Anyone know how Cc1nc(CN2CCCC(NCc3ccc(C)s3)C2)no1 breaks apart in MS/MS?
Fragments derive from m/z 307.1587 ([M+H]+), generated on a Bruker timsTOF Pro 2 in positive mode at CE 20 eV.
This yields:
above 30% of base peak: m/z 111.027 [C6H7S+]
5-30%: m/z 180.114 [C9H14N3O+] / 197.141 [C9H17N4O+] / 307.159 [C15H23N4OS+]
below 5%: m/z 195.125 [C9H15N4O+] / 209.140 [C10H17N4O+]
Ion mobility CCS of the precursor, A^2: 170.4
